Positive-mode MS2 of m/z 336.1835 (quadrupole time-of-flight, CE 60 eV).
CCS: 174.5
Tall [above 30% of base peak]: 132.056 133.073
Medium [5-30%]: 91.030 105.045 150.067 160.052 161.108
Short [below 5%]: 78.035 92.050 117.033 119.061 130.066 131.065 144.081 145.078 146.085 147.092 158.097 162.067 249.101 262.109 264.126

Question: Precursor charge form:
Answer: [M+H-H2O]+
Question: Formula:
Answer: C19H23N5O2
Question: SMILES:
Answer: COc1ccccc1N1CCN(C(=O)Nc2cnc(C3CC3)nc2)CC1
